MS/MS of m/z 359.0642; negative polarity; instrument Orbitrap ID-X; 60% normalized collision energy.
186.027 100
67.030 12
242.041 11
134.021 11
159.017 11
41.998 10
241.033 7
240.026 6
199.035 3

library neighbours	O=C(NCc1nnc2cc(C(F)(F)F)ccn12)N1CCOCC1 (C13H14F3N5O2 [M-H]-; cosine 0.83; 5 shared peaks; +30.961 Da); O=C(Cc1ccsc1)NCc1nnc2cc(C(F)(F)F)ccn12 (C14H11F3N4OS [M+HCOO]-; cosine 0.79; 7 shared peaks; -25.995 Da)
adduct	[M+Cl]-
neutral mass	324.0946
candidate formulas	C13H11F3N6O (+0.5 ppm), C10H20F4N2OS2 (-1.6 ppm), C12H21ClF4OS (+3.2 ppm), C13H22FO4PS (-3.8 ppm); 37 CHNOPSFCl formulas within 5 ppm
formula	C13H11F3N6O
diagnostic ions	41.998 = cyanate
groups	amide; pyridine; imidazole; trifluoromethyl
smiles	c1(CNC(=O)Cn2ccnc2)nnc2cc(C(F)(F)F)ccn12
